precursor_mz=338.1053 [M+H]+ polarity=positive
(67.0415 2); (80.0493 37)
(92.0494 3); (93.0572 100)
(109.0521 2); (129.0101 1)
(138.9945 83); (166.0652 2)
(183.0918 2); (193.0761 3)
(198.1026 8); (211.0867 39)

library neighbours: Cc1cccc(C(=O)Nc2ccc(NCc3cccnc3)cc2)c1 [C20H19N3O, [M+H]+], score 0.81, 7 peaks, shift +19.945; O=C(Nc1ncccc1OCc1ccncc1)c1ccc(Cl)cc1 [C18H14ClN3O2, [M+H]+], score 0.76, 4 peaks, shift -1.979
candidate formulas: C19H16ClN3O (-0.5 ppm), C11H18Cl2FN7 (-1.3 ppm), C17H20FNOS2 (+2.9 ppm), C11H22F3NO3S2 (-3.8 ppm), C20H11N5O (+4.9 ppm); 37 CHNOPSFCl formulas within 5 ppm
formula: C19H16ClN3O
smiles: O=C(Nc1cccc(NCc2ccncc2)c1)c1ccccc1Cl
instrument: Orbitrap ID-X
collision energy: 60% (normalized)
